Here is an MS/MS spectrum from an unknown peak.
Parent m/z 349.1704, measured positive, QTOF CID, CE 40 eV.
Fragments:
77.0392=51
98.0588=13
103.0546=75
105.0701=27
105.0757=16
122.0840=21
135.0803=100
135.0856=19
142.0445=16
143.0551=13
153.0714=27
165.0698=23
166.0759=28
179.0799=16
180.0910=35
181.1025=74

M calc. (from [M+H]+): 349.1704 - 1.0073 = 348.1631 Da
formula_candidates=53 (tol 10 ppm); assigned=C17H24N4O2S; error=+3.2 ppm; rdbe=8
Assign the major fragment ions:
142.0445 C5H8N3S+, loss of C12H17NO2
135.0803 C9H11O+, loss of C8H14N4OS
105.0701 C8H9+, loss of C9H16N4O2S
103.0546 C8H7+, loss of C9H18N4O2S
77.0392 C6H5+, loss of C11H20N4O2S; phenyl
Substructures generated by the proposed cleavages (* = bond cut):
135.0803 *C(C)c1cccc(OC)c1
105.0701 *c1cccc(C(*)C)c1
103.0546 *c1cccc(C(*)C)c1
77.0392 *c1cccc(*)c1
The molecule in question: 1-[3-(methoxymethyl)-1,2,4-thiadiazol-5-yl]-4-[1-(3-methoxyphenyl)ethyl]piperazine (C17H24N4O2S), SMILES COCc1nsc(N2CCN(C(C)c3cccc(OC)c3)CC2)n1.
The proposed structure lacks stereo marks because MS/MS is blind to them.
